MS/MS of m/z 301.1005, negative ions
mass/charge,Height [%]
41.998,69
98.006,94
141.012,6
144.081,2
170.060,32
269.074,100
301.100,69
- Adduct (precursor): [M-H]-
- Possible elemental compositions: C11H18F4N2OS (+0.6 ppm), C11H19ClN6S (-0.9 ppm), C16H18N2O2S (-3.7 ppm), C10H17F3N2O5 (-3.9 ppm); 24 CHNOPSFCl formulas within 5 ppm
- Write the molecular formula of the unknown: C16H18N2O2S
- Which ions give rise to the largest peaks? 269.074 C15H13N2OS-; 170.060 C11H8NO-; 141.012 C5H5N2OS-; 98.006 C4H4NS-; 41.998 CNO-
- What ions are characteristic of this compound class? 41.998 = cyanate
- Inferred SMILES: COC1(CNC(=O)Nc2cccs2)Cc2ccccc2C1
- MS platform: Orbitrap ID-X
- Which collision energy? NCE 15%
